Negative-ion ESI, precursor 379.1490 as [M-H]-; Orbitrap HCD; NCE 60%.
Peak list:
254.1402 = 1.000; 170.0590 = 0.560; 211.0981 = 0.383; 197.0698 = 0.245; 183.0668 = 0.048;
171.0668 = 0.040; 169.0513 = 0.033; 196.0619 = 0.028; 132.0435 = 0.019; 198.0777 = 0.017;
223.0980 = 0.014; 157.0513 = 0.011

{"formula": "C17H19F3N6O", "smiles": "c1nc2cnc3[nH]ccc3n2c1C1CN(C(=O)NCC(F)(F)F)CC1CC", "name": "Upadacitinib"}
